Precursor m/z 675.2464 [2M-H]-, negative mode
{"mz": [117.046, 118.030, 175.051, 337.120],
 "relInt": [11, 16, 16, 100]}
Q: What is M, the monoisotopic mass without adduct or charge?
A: 338.1267
Q: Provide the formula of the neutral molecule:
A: C19H18N2O4
Q: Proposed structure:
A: Cc1ccc(C(CC(=O)O)NC(=O)COc2ccc(C#N)cc2)cc1
Q: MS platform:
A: Bruker timsTOF Pro 2
Q: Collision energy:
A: 20/40/60 eV combined
Q: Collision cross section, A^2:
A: 252.0
